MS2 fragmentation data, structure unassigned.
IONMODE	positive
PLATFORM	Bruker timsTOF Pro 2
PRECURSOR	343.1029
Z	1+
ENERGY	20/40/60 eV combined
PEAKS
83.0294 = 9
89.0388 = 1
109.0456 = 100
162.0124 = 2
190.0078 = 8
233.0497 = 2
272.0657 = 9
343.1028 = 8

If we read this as [M+H]+, the neutral should be 343.1029 - 1.0073 = 342.0956 Da.
Elemental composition C17H15FN4OS (+1.6 ppm, RDBE 12), picked from 89 formulas within 10 ppm.
Fragment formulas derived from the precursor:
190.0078 C8H4N3OS+, loss of C9H12FN
109.0456 C7H6F+, loss of C10H10N4OS; fluorobenzyl
Bond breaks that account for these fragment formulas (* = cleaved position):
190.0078 *C(=O)c1csc(-c2cnccn2)n1
109.0456 *Cc1cccc(F)c1
The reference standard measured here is N-ethyl-N-[(3-fluorophenyl)methyl]-2-(pyrazin-2-yl)-1,3-thiazole-4-carboxamide, C17H15FN4OS, CCN(Cc1cccc(F)c1)C(=O)c1csc(-c2cnccn2)n1.
